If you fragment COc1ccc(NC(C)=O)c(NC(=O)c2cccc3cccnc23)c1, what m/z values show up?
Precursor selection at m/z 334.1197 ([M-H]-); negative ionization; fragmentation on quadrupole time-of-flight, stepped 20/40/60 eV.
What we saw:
n;m/z;Intensity
1;292.111;1.00
2;148.027;0.84
3;259.075;0.78
4;334.120;0.72
5;163.052;0.17
6;121.043;0.06
CCS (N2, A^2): 184.4
